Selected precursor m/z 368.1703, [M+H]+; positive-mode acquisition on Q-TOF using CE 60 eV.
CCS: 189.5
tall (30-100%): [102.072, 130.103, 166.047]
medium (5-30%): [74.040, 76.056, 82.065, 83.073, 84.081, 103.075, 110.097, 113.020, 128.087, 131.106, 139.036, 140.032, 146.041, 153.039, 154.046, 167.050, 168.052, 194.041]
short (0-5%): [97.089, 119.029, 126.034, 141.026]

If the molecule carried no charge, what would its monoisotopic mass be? 367.1620
Loss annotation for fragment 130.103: C10H8F2N4O
Informative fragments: 84.081 = tetrahydropyridinium (piperidine type)
Best-fit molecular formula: C17H20F3N5O
In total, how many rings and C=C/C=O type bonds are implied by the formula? 9
Which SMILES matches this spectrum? Cc1c(C(=O)NC2CCCN(CCF)C2)nnn1-c1ccc(F)c(F)c1
